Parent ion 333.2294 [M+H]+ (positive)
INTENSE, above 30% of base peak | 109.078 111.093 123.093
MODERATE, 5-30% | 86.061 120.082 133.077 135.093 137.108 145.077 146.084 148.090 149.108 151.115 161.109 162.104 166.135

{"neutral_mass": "332.2212", "candidate_formulas": "C15H29FN4O3 (-0.7 ppm), C16H33N2O3P (-2.3 ppm), C18H28N4O2 (+2.7 ppm), C15H32N4O2S (-7.4 ppm), C23H28N2 (-9.4 ppm); 14 CHNOPSFCl formulas within 10 ppm", "formula": "C18H28N4O2", "smiles": "C1CC1C1(CNC(=O)NC2CCOC2c2c(C)nn(C)c2C)CC1", "instrument": "Bruker timsTOF Pro 2", "collision_energy": "60 eV", "ccs": "185.7"}
